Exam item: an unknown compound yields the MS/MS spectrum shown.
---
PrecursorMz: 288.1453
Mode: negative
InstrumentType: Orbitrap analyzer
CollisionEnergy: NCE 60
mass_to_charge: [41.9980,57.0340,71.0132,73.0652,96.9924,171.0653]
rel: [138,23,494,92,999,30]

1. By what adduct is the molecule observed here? [M-H]-
2. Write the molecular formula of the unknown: C13H23NO6
3. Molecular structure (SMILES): O=C(O)C(CC(=O)OC(C)(C)C)NC(=O)OC(C)(C)C
4. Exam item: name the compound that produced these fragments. BOC-D-ASP(OTBU)-OH
